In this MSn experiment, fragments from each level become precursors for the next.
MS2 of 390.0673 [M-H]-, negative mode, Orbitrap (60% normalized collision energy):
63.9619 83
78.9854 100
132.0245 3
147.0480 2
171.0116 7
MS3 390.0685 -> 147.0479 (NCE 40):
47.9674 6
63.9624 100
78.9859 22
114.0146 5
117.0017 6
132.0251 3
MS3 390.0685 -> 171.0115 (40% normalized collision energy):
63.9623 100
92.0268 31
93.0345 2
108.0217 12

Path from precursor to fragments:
C15H20NO7S2- -(C9H9NO5S)-> C6H11O2S-
C15H20NO7S2- -(C8H13NO4S)-> C7H7O3S-
formula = C15H21NO7S2
smiles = COc1ccc(S(=O)(=O)N2CCCC(S(C)(=O)=O)CC2)cc1C(=O)O
